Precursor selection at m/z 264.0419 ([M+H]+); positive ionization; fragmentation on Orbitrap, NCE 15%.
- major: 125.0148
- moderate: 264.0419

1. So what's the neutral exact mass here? 263.0349
2. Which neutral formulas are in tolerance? C13H10ClNO3 (-1.1 ppm), C7H11ClN5O2P (+2.8 ppm), C6H16Cl2N3O2P (-4.2 ppm), C8H13ClF3NOS (-4.7 ppm), C6H7ClFN7O2 (+4.7 ppm); 19 CHNOPSFCl formulas within 5 ppm
3. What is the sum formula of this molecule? C13H10ClNO3
4. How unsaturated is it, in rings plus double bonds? 9
5. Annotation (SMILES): O=C(O)c1ccc(=O)n(Cc2ccccc2Cl)c1
